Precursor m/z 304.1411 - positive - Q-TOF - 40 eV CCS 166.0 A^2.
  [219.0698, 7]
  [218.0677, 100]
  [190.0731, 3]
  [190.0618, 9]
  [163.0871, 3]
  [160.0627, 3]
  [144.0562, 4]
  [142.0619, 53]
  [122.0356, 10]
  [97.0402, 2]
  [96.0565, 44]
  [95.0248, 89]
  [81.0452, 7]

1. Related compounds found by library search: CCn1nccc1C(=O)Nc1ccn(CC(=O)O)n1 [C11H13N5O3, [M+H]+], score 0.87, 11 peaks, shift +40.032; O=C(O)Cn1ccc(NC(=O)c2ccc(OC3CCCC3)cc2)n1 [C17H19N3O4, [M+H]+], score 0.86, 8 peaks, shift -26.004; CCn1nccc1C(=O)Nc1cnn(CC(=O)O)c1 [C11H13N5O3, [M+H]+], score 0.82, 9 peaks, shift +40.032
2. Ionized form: [M+H]+
3. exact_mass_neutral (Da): 303.1331
4. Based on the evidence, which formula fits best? C14H17N5O3
5. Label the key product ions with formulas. 218.0677 C9H8N5O2+; 142.0619 C5H8N3O2+; 122.0356 C5H4N3O+; 96.0565 C4H6N3+; 95.0248 C4H3N2O+
6. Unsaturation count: 9
7. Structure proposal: O=C(O)Cn1ccc(NC(=O)c2ccnn2CC2CCC2)n1
